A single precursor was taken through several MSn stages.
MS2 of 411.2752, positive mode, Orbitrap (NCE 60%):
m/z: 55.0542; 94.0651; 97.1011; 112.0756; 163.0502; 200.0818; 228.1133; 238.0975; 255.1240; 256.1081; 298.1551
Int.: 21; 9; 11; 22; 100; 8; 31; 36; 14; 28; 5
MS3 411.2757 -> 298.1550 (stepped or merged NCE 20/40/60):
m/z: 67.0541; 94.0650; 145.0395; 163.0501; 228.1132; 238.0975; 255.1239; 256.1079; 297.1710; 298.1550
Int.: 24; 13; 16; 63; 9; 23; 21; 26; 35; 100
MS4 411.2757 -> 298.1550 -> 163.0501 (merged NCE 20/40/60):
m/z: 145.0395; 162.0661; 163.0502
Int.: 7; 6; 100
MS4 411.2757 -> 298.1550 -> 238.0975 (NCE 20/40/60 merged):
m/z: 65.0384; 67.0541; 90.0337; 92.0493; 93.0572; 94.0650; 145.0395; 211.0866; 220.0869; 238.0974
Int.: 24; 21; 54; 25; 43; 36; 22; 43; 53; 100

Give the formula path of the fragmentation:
C24H35N4O2+ -(C7H15N)-> C17H20N3O2+ -(C3H8O)-> C14H12N3O+
Ionization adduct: [M+H]+. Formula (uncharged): C24H34N4O2. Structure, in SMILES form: CCCOc1nc2ccccc2nc1N1CCCC(C(=O)NC2CCCCC2C)C1.
